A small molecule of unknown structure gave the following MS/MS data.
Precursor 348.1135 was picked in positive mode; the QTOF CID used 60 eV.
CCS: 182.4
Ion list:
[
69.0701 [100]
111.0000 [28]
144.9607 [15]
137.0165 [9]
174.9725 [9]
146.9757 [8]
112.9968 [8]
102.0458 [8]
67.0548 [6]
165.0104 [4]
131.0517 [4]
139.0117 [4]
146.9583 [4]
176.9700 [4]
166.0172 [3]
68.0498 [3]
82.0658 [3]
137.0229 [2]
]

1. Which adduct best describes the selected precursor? [M+H]+
2. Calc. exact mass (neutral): 347.1055
3. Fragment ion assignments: 174.9725 C7H5Cl2O+; 144.9607 C6H3Cl2+; 137.0165 C8H6Cl+; 111.0000 C6H4Cl+; 69.0701 C5H9+
4. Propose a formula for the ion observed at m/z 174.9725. C7H5Cl2O+
5. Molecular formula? C16H23Cl2NO3
6. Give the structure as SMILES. CC1CC(NCC(O)COc2cccc(Cl)c2Cl)CC(C)O1
